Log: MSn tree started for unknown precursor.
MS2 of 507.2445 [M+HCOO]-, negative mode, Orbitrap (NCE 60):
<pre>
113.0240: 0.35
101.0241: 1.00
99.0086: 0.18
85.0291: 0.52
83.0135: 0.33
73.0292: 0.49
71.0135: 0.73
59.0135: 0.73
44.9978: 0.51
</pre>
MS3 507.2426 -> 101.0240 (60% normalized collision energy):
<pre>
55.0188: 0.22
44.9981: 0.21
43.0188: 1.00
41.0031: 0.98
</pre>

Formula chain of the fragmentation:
C23H39O12- -(C19H34O9)-> C4H5O3-
{"formula": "C22H38O10", "class": "Prenol lipids", "smiles": "CC1OC(OCC2OC(OCC3CCC4CC3C4(C)C)C(O)C(O)C2O)C(O)C(O)C1O"}
